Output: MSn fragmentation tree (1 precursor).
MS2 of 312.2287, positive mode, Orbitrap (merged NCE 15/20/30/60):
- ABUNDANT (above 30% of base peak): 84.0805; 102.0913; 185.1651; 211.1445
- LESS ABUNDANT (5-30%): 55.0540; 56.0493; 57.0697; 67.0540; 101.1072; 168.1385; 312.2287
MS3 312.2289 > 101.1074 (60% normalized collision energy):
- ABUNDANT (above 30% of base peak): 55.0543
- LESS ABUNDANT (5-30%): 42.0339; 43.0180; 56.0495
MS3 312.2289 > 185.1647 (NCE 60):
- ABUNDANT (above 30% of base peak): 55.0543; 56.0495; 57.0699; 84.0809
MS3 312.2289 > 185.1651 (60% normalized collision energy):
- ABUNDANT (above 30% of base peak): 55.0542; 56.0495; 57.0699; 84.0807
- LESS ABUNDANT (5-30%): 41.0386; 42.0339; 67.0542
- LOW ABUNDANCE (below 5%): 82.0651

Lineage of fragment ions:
C16H30N3O3+ -(C11H17NO3)-> C5H13N2+
C16H30N3O3+ -(C6H9NO2)-> C10H21N2O+
C16H30N3O3+ -(C6H9NO2)-> C10H21N2O+
Ion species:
[M+H]+
Anyone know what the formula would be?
C16H29N3O3
Structural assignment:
C1CC(NC(=O)NC2CCOCC2)CCN1C(=O)CC(C)C
